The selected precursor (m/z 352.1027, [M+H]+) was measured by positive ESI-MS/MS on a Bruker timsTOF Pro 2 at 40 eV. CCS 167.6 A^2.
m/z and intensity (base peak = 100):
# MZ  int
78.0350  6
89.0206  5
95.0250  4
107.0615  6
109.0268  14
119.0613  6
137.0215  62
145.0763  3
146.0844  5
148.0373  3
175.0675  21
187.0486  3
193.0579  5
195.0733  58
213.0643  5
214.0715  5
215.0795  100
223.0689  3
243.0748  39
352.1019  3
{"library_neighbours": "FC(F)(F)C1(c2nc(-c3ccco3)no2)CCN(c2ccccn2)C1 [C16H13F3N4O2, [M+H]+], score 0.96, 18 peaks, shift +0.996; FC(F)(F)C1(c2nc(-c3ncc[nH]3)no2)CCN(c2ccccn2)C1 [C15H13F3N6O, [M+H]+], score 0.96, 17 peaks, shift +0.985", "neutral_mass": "351.0943", "candidate_formulas": "C17H16ClF2N3O (+1.2 ppm), C15H12F3N5O2 (+3.2 ppm), C7H17ClF3N9S (-4.0 ppm); 93 CHNOPSFCl formulas within 10 ppm", "formula": "C15H12F3N5O2", "smiles": "FC(F)(F)C1(c2nc(-c3cocn3)no2)CCN(c2ccccn2)C1"}
